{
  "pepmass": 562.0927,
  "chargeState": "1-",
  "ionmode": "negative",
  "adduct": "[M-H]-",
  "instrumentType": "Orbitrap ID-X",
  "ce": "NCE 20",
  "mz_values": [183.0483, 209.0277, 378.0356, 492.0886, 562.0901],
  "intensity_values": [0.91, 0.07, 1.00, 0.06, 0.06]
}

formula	C25H20F7NO4S
smiles	c1c(C(O)(C(F)(F)F)C(F)(F)F)ccc(-c2ccc(NC(=O)Cc3ccc(S(=O)(=O)CC)cc3)cc2)c1F
